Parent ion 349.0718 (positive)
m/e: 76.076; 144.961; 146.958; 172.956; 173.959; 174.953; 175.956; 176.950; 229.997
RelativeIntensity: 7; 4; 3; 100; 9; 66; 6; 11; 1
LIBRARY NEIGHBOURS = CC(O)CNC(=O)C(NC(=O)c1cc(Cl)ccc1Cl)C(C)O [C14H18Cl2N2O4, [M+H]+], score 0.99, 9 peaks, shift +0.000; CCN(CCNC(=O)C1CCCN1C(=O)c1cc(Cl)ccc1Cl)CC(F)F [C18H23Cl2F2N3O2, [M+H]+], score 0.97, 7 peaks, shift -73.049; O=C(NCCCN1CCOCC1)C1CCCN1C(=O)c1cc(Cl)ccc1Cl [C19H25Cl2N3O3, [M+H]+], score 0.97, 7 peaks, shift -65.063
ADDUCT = [M+H]+
FORMULA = C14H18Cl2N2O4
FRAGMENTS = 172.956 C7H3Cl2O+, 144.961 C6H3Cl2+, 76.076 C3H10NO+
GROUPS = amide, alcohol, benzene ring, aryl chloride
SMILES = CC(CO)NC(=O)C(NC(=O)c1cc(Cl)ccc1Cl)C(C)O
INSTRUMENT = Bruker timsTOF Pro 2
COLLISION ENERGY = 40 eV
CCS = 178.9
